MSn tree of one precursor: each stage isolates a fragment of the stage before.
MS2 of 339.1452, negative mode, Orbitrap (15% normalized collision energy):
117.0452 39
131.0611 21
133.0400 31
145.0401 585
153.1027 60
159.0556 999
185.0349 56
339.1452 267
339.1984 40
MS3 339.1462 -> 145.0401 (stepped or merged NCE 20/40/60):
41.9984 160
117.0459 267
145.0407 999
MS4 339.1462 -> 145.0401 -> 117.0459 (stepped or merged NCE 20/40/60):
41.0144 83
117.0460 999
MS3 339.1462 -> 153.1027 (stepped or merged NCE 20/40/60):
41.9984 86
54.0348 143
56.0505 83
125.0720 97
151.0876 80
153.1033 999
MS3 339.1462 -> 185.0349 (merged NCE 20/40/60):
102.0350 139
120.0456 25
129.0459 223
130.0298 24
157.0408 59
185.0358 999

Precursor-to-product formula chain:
C18H19N4O3- -(C10H14N2O2)-> C8H5N2O- -(CO)-> C7H5N2-
C18H19N4O3- -(C10H6N2O2)-> C8H13N2O-
C18H19N4O3- -(C8H14N2O)-> C10H5N2O2-
Question: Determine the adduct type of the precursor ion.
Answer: [M-H]-
Question: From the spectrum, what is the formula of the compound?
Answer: C18H20N4O3
Question: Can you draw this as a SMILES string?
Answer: O=C(NC1CC1)C1CCCN1C(=O)Cn1c(=O)cnc2ccccc21
